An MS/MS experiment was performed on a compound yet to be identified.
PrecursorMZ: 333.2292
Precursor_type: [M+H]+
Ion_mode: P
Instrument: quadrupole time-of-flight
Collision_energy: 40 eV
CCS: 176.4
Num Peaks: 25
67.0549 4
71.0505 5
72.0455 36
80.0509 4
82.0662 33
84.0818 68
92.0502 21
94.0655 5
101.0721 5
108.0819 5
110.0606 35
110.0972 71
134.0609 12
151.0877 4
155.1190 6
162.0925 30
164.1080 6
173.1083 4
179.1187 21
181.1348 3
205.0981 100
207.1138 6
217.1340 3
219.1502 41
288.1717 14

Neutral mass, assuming [M+H]+: 333.2292 - 1.0073 = 332.2219 Da.
14 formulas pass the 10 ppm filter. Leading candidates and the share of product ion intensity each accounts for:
C18H28N4O2 +2.1 ppm, 100%
C13H29ClN8 +4.7 ppm, 79%
C11H25FN10O +6.7 ppm, 92%
Best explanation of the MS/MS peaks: C18H28N4O2 (+2.1 ppm, RDBE 7).
How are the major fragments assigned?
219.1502 C13H19N2O+, loss of C5H10N2O
179.1187 C10H15N2O+, loss of C8H14N2O
162.0925 C10H12NO+, loss of C8H17N3O
110.0972 C7H12N+, loss of C11H17N3O2
110.0606 C6H8NO+, loss of C12H21N3O
92.0502 C6H6N+, loss of C12H23N3O2
84.0818 C5H10N+, loss of C13H19N3O2; tetrahydropyridinium (piperidine type)
82.0662 C5H8N+, loss of C13H21N3O2
72.0455 C3H6NO+, loss of C15H23N3O
Note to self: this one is CN(C)C(=O)N1CCC(NC2CCCOC2c2ccncc2)CC1, C18H28N4O2.
